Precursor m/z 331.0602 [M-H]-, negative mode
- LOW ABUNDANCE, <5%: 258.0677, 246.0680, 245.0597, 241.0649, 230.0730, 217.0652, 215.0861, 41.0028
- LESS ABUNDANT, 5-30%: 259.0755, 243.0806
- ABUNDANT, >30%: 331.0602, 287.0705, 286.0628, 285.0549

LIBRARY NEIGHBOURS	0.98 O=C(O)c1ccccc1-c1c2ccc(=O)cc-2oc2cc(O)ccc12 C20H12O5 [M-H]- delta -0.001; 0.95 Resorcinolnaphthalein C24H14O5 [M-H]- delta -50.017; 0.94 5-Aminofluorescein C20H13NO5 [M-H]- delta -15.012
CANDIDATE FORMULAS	C15H13ClN4O3 (-0.4 ppm), C13H14F6OS (+1.6 ppm), C18H14F2O2S (-2.4 ppm), C20H12O5 (-3.0 ppm); 47 CHNOPSFCl formulas within 5 ppm
FORMULA	C20H12O5
FRAGMENTS	287.0705 C19H11O3-; 286.0628 C19H10O3-; 285.0549 C19H9O3-; 259.0755 C18H11O2-; 243.0806 C18H11O-
CLASS	Organoheterocyclic compounds > Benzopyrans > 1-benzopyrans
SMILES	O=C1OC2(c3ccc(O)cc3Oc3cc(O)ccc32)c2ccccc21
NAME	fluorescein
INSTRUMENT	Orbitrap ID-X
COLLISION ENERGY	stepped or merged NCE 20/30/60
